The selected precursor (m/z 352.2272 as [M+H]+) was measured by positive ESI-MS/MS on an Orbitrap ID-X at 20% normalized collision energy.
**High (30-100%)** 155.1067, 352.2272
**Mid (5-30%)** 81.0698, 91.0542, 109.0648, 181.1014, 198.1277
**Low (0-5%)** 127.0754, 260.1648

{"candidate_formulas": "C23H29NO2 (+0.3 ppm), C16H29N7S (-1.7 ppm), C18H30ClN5 (+2.7 ppm), C18H29F4NO (+4.0 ppm), C13H30FN7OS (-4.9 ppm); 13 CHNOPSFCl formulas within 5 ppm", "formula": "C23H29NO2", "diagnostic_ions": "91.0542 = benzyl/tropylium", "smiles": "CCOC(=O)C1CCC(N(Cc2ccccc2)Cc2ccccc2)CC1"}
